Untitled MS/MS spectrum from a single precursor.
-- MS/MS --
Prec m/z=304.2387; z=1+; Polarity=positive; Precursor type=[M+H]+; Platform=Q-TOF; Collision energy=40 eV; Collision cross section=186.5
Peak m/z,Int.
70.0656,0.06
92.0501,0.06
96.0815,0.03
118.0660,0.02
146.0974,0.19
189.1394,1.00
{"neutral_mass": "303.2311", "precursor_ion": "C18H30N3O+", "fragments": "189.1394 C12H17N2+; 146.0974 C10H12N+; 92.0501 C6H6N+", "formula": "C18H29N3O", "rdbe": "6", "groups": "amide; tertiary amine; pyridine; piperidine", "smiles": "c1ccc(CC2CCN(CC(=O)NC(C)C(C)C)CC2)cn1"}
